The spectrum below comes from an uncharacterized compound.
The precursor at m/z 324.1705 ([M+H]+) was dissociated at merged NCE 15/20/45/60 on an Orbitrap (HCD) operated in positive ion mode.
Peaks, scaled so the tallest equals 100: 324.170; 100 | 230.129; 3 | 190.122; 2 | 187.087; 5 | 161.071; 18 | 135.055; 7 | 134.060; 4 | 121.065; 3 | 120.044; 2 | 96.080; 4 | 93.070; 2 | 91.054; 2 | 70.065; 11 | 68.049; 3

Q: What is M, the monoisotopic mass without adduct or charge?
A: 323.1634
Q: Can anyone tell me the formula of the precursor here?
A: C19H22N3O2+
Q: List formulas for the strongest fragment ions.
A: 187.087 C11H11N2O+, 161.071 C9H9N2O+, 135.055 C7H7N2O+, 96.080 C6H10N+, 70.065 C4H8N+
Q: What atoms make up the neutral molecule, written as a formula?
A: C19H21N3O2
Q: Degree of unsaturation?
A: 11
Q: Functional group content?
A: tertiary amine, aniline nitrogen, benzene ring, piperazine
Q: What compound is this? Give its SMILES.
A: c1ccc(OCCN2CCN(c3nc4ccccc4o3)CC2)cc1
